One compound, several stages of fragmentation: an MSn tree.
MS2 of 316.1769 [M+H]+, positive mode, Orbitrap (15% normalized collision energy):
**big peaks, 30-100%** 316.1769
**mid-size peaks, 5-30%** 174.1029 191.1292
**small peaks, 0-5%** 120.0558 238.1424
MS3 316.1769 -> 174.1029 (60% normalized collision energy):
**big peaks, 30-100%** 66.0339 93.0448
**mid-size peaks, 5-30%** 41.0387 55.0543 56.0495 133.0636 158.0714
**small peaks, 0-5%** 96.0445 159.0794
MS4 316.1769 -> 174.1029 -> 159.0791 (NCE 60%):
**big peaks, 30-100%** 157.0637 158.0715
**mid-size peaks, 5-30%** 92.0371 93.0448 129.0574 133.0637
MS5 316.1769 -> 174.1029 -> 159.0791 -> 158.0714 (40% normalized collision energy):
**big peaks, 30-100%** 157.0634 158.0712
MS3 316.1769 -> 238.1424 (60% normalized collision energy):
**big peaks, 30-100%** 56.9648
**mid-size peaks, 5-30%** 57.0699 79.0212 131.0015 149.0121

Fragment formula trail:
C16H22N5O2+ -(C6H10N2O2)-> C10H12N3+ -(CH3)-> C9H9N3+ -(H)-> C9H8N3+
Molecular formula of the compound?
C16H21N5O2
Identify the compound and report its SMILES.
CC(C)C(NC(=O)C1CCCC(=O)N1)c1nnc2ccccn12
